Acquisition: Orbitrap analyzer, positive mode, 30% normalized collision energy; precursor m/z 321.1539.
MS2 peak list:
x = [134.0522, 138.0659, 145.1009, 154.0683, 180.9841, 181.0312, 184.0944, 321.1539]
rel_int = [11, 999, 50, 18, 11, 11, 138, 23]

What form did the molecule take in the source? [M+H]+
Chemical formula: C13H19F3N4O2
What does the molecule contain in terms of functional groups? alcohol; urea; pyrazole; trifluoromethyl
Molecular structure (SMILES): Cc1cc(NC(=O)N2CCCC(O)(C(F)(F)F)CC2)n(C)n1
Which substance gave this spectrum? N-(1,3-dimethyl-1H-pyrazol-5-yl)-4-hydroxy-4-(trifluoromethyl)azepane-1-carboxamide
